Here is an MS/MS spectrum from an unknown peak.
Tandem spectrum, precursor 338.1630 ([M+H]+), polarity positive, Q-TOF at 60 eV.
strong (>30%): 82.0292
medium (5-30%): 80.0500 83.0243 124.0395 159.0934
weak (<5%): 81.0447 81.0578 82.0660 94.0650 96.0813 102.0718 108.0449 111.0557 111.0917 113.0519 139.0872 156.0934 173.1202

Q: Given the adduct [M+H]+, what is the neutral mass? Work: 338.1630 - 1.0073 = 337.1557 Da.
formula_candidates=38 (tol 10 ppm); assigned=C15H20FN5O3; error=+2.1 ppm; rdbe=8
Diagnostic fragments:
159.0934 C7H12FN2O+, loss of C8H9N3O2
124.0395 C6H6NO2+, loss of C9H15FN4O
83.0243 C3H3N2O+, loss of C12H18FN3O2
82.0292 C4H4NO+, loss of C11H17FN4O2
80.0500 C5H6N+, loss of C10H15FN4O3
Candidate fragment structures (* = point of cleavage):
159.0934 *C(=O)N(C)CC1CC(F)CN1*
124.0395 *C(=O)c1c(C)noc1C
83.0243 *c1nnc(C)o1
In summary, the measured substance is Cc1nnc(N2CC(F)CC2CN(C)C(=O)c2c(C)noc2C)o1, of composition C15H20FN5O3.
